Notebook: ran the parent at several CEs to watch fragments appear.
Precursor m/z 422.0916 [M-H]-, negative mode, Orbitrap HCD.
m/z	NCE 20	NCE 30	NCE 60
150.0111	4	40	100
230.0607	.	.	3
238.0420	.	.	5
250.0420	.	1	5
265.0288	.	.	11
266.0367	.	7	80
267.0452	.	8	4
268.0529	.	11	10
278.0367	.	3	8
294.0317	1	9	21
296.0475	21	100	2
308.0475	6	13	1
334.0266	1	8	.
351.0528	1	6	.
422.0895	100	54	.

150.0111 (C8H5ClN-) becomes the base peak at high energy, while 422.0895 (C22H17ClN3O4-) holds that role at low energy.
Fragments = 308.0475 C18H11ClNO2-, 296.0475 C17H11ClNO2-, 268.0529 C16H11ClNO-, 150.0111 C8H5ClN-
Formula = C22H18ClN3O4
Smiles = CN1CC(=O)N2C(Cc3cc4c(cc3C2c2c[nH]c3ccc(Cl)cc23)OCO4)C1=O
